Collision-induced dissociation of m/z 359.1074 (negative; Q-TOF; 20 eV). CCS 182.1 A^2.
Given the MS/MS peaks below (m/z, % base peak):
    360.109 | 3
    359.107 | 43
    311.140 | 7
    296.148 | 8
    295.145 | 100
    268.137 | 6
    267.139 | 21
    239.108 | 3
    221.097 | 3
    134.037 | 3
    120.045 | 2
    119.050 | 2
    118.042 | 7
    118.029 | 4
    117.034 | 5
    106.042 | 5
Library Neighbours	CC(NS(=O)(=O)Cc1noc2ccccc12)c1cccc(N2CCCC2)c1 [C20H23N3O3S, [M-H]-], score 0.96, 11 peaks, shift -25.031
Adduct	[M-H]-
Candidate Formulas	C18H20N2O4S (+0.8 ppm), C21H16F4O (+2.6 ppm), C10H25ClN6O2S2 (-6.2 ppm), C20H18F2O4 (-7.3 ppm); 107 CHNOPSFCl formulas within 10 ppm
Formula	C18H20N2O4S
Smiles	CCOc1cccc(C(C)NS(=O)(=O)Cc2noc3ccccc23)c1
